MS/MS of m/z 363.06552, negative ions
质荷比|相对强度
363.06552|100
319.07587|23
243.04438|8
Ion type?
[M-H]-
Neutral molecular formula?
C19H13ClN4O2
Which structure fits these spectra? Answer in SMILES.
O=C(O)c1cccc(Nc2c(-c3cccc(Cl)c3)nc3cnccn23)c1
Instrument:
Orbitrap ID-X
Which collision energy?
NCE 20
